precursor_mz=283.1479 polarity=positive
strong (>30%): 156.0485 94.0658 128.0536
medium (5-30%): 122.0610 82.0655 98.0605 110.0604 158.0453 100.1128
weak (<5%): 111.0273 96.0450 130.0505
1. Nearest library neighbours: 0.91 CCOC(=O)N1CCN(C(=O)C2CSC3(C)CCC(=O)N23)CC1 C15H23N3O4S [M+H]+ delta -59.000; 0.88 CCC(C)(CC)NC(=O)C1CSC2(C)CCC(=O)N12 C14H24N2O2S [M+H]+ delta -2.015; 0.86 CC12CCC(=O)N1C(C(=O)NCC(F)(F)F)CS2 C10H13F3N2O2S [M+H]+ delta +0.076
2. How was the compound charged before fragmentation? [M+H]+
3. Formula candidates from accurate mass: C14H22N2O2S (+1.5 ppm), C9H23ClN6S (+4.5 ppm), C16H23ClO2 (+7.0 ppm), C7H19FN8OS (+7.0 ppm); 22 CHNOPSFCl formulas within 10 ppm
4. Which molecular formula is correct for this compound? C14H22N2O2S
5. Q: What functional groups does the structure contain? amide; lactam; thioether
6. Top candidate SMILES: CC(C)N(C(=O)C1CSC2(C)CCC(=O)N12)C1CC1
7. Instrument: Bruker timsTOF Pro 2
8. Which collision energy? 40 eV
9. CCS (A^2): 160.8
